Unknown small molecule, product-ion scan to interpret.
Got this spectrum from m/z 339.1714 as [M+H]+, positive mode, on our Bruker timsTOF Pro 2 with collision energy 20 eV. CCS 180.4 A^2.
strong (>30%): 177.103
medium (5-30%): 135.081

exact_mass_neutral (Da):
338.1630
The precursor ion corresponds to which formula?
C20H23N2O3+
Major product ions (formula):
177.103 C10H13N2O+; 135.081 C9H11O+
Which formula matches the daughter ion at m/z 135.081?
C9H11O+
How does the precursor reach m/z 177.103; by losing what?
C10H10O2
Provide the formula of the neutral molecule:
C20H22N2O3
Unsaturation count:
11
Substructure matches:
amide, lactam, methoxy, benzene ring
Tentative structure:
COc1ccc(CC(=O)N2CC(C)NC(=O)c3ccccc32)c(C)c1
Identify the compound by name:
1-[2-(4-methoxy-2-methylphenyl)acetyl]-3-methyl-2,3,4,5-tetrahydro-1H-1,4-benzodiazepin-5-one
